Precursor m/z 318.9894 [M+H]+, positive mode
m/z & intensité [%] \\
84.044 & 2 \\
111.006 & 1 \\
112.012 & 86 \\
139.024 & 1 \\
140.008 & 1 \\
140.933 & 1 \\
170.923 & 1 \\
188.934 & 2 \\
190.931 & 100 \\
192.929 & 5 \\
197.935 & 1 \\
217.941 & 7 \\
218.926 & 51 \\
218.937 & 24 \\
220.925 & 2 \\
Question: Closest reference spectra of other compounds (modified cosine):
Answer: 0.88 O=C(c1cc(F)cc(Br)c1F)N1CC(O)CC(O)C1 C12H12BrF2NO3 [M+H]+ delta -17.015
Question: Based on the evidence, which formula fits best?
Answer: C11H9BrF2N2O2
Question: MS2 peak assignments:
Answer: 218.926 C7H2BrF2O+; 217.941 C7H3BrF2N+; 190.931 C6H2BrF2+; 112.012 C6H2F2+
Question: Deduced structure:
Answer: c1c(F)cc(C(=O)NC2CCNC2=O)c(F)c1Br
Question: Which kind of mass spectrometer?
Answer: Bruker timsTOF Pro 2
Question: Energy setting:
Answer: 60 eV
Question: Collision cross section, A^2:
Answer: 157.7
